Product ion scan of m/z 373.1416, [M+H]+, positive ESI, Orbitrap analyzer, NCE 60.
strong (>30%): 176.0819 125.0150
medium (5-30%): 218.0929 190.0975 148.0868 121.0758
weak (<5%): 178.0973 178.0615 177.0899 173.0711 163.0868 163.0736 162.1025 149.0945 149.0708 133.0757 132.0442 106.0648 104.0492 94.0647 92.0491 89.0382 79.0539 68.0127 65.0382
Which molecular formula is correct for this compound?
C19H21ClN4O2
Top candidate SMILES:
Cc1nc2cc(=O)[nH]n2c(C)c1CCC(=O)N(C)Cc1ccc(Cl)cc1
